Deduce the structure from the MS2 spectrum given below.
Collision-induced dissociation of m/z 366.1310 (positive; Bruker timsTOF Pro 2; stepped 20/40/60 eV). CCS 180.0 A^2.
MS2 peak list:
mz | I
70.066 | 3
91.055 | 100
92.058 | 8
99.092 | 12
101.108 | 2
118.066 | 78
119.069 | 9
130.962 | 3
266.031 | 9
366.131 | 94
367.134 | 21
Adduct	[M+H]+
Diagnostic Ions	91.055 = benzyl/tropylium
Formula	C17H23N3O2S2
Groups	tertiary amine; sulfonamide; benzene ring; piperazine; thiophene
Smiles	C1CN(Cc2ccc(CNS(=O)(=O)c3cccs3)cc2)CCN1C
